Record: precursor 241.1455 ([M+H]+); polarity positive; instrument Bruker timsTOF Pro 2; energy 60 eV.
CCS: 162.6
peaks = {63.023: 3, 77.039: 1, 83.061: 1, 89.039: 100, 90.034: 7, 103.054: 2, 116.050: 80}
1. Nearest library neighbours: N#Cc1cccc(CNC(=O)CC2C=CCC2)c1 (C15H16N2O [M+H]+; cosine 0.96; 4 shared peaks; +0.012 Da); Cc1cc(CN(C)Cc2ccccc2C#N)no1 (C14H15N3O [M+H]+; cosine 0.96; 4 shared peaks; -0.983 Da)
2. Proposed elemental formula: C14H16N4
3. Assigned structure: Cc1cnn(CCNCc2ccc(C#N)cc2)c1
